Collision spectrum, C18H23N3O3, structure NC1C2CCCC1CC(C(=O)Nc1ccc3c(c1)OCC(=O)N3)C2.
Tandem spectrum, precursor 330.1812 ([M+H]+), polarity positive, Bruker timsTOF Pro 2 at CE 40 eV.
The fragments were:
dominant [> 30 %]: 79.054 [C6H7+] / 93.070 [C7H9+] / 121.102 [C9H13+] / 138.129 [C9H16N+] / 149.097 [C10H13O+] / 163.051 [C8H7N2O2+] / 165.066 [C8H9N2O2+] / 313.156 [C18H21N2O3+].
